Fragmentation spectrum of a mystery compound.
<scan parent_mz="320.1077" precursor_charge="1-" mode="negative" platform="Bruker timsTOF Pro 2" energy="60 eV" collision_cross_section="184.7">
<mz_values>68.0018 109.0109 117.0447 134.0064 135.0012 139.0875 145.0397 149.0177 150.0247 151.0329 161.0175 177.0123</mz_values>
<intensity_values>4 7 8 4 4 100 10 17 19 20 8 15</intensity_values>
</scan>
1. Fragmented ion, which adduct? [M-H]-
2. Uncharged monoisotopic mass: 321.1147
3. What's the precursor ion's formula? C15H18N3O3S-
4. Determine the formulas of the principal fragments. 177.0123 C8H5N2OS-, 161.0175 C8H5N2S-, 151.0329 C7H7N2S-, 149.0177 C7H5N2S-, 134.0064 C7H4NS-
5. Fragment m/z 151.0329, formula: C7H7N2S-
6. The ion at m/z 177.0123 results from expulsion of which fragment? C7H13NO2
7. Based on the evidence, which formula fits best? C15H19N3O3S
8. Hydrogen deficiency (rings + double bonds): 8
9. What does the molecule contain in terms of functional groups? amide, furan, thiazole
10. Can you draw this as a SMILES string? CCC(C)CC(=O)Nc1nc(-c2cc(C(N)=O)oc2C)cs1
